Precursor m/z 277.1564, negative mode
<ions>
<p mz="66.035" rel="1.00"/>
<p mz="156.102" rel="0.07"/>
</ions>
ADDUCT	[M-H]-
FORMULA	C15H22N2O3
SMILES	O=C(O)CCC1CCCN(C(=O)CCn2cccc2)C1
NAME	3-{1-[3-(1H-pyrrol-1-yl)propanoyl]piperidin-3-yl}propanoic acid
INSTRUMENT	Bruker timsTOF Pro 2
COLLISION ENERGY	60 eV
CCS	167.4
